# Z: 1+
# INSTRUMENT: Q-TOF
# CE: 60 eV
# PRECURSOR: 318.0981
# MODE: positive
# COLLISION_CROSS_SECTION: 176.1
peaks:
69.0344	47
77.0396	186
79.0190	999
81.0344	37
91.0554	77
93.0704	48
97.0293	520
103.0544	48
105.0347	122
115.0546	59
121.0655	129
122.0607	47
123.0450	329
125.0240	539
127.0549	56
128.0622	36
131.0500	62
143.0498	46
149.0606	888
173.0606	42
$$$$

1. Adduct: [M+H]+
2. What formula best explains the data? C16H15NO6
3. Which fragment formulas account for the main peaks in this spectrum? 149.0606 C9H9O2+, 125.0240 C6H5O3+, 123.0450 C7H7O2+, 121.0655 C8H9O+, 105.0347 C7H5O+, 97.0293 C5H5O2+, 79.0190 C5H3O+, 77.0396 C6H5+
4. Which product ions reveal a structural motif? 91.0554 = benzyl/tropylium, 77.0396 = phenyl
5. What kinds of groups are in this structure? carboxylic acid, amide, benzene ring, furan
6. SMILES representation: O=C(Cc1ccc2c(c1)OCCO2)NCc1ccc(C(=O)O)o1
